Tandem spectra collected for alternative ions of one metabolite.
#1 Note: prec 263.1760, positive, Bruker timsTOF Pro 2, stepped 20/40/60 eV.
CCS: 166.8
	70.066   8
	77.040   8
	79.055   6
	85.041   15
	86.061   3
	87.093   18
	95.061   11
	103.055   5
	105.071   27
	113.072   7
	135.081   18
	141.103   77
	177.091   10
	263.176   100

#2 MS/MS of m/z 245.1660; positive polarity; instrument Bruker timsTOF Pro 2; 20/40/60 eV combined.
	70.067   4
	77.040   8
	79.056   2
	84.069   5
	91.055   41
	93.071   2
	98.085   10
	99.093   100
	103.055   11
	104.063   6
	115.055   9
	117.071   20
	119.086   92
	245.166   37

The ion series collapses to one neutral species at 262.1687 from 263.1760 as [M+H]+; 262.1693 from 245.1660 as [M+H-H2O]+.
1. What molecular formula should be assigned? C15H22N2O2
2. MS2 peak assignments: from the [M+H]+ precursor, 141.103 C7H13N2O+; 135.081 C9H11O+; 105.071 C8H9+; 87.093 C4H11N2+; 85.041 C3H5N2O+
3. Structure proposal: Cc1cccc(OCCC(=O)N2CCC(N)C2)c1C
